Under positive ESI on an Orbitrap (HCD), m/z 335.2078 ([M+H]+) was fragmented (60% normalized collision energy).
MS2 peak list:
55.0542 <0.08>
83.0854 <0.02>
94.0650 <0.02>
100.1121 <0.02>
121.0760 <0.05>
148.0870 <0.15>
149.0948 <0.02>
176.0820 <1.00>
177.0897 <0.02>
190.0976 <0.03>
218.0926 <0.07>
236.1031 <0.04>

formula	C17H26N4O3
smiles	CCC(C)C(CO)NC(=O)CCc1c(C)nc2cc(=O)[nH]n2c1C
